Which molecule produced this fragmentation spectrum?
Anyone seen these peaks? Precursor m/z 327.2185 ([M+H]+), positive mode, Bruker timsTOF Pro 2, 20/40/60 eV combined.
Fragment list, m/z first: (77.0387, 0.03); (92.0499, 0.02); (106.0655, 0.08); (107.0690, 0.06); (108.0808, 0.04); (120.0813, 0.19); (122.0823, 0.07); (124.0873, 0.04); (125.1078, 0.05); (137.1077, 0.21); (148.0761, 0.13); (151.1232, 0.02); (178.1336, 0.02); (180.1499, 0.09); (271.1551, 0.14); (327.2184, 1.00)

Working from [M+H]+: M = 327.2185 - 1.0073 = 326.2112 Da.
Mass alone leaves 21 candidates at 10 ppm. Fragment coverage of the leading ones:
C19H26N4O +1.7 ppm, 89%
C16H27FN4O2 -1.8 ppm, 82%
C12H23FN10 +6.5 ppm, 78%
C16H30N4OS -8.6 ppm, 77%
The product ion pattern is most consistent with C19H26N4O (mass error +1.7 ppm, RDBE 9).
Product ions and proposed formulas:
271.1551 C15H19N4O+, loss of butene (C4H8)
180.1499 C10H18N3+, loss of C9H9NO
148.0761 C9H10NO+, loss of C10H17N3
137.1077 C8H13N2+, loss of C11H14N2O
122.0823 C7H10N2+, loss of C12H17N2O
120.0813 C8H10N+, loss of C11H17N3O
106.0655 C7H8N+, loss of C12H19N3O
Give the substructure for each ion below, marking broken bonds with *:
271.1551 *c1cc2n(n1)CCN(C(=O)CCc1cncc(C)c1)C2
180.1499 *N1CCn2nc(C(C)(C)C)cc2C1
148.0761 *C(=O)CCc1cncc(C)c1
122.0823 *c1cc(C(C)(C)C)nn1*
The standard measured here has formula C19H26N4O and structure Cc1cncc(CCC(=O)N2CCn3nc(C(C)(C)C)cc3C2)c1.
